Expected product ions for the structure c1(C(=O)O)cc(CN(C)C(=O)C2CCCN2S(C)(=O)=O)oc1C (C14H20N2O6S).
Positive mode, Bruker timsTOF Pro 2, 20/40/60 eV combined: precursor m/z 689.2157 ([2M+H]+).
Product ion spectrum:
```
111.0441	0.03 C6H7O2+
139.0391	0.76 C7H7O3+
207.0791	0.23 C7H15N2O3S+
247.0736	0.06
345.1118	1.00 C14H21N2O6S+
```
Collision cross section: 243.4
